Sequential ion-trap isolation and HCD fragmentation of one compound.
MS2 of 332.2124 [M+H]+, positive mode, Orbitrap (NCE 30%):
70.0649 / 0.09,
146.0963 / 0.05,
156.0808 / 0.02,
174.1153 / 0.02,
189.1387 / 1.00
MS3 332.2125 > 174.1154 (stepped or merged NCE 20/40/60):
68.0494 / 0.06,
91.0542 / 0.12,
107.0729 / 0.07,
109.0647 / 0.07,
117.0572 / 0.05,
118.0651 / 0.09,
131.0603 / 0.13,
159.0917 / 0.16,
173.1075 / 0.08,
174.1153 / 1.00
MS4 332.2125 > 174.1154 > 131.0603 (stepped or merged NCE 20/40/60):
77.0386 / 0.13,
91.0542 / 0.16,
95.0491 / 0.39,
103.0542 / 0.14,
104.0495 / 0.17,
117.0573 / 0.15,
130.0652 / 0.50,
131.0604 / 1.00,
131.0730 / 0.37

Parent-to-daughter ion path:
C22H26N3+ -(C11H12N)-> C11H14N2+ -(C3H7)-> C8H7N2+
Top-ranked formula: C22H25N3. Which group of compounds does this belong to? Diazinanes / Piperazines. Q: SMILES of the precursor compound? c1cc(CCN2CCN(c3cccc(C)c3)CC2)nc2ccccc12. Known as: Centhaquine.
